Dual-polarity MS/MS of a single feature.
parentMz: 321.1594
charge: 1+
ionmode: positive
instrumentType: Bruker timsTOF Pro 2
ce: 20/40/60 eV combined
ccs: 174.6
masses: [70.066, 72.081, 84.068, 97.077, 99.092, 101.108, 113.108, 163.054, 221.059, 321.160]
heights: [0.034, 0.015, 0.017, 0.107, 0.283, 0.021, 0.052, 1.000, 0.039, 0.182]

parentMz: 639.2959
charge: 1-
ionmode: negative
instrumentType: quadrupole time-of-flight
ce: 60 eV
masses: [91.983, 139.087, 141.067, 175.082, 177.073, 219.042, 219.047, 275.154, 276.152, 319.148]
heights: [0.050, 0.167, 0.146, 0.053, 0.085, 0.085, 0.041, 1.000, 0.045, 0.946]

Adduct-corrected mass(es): 320.1521 from 321.1594 as [M+H]+, 320.1516 from 639.2959 as [2M-H]-.
Formula: C12H24N4O4S
Fragments: from the [M+H]+ precursor, 221.059 C7H13N2O4S+, 163.054 C5H11N2O2S+, 113.108 C6H13N2+, 99.092 C5H11N2+, 97.077 C5H9N2+
Smiles: CC(C(=O)O)N1CCN(S(=O)(=O)N2CCN(C)CC2)CC1
